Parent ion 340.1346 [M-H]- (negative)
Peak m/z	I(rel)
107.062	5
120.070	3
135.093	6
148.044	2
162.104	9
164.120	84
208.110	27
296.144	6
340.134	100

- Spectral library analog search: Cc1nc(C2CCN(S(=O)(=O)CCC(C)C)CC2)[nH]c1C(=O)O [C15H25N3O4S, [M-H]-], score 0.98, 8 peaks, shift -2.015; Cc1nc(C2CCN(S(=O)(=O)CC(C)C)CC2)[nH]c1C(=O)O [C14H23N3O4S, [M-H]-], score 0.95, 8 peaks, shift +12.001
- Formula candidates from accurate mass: C10H18F3N7O3 (-1.3 ppm), C15H23N3O4S (+2.8 ppm), C9H24N7O3PS (+5.8 ppm), C18H17F2N5 (-9.7 ppm); 55 CHNOPSFCl formulas within 10 ppm
- What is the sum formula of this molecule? C15H23N3O4S
- Fragmentation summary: 296.144 C14H22N3O2S-, 208.110 C10H14N3O2-, 164.120 C9H14N3-, 162.104 C9H12N3-, 135.093 C8H11N2-
- Determine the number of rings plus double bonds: 6
- Molecular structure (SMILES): Cc1nc(C2CCN(S(=O)(=O)CC3CCC3)CC2)[nH]c1C(=O)O
- Instrument: Bruker timsTOF Pro 2
- Collision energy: 20/40/60 eV combined
- Collision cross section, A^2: 179.8
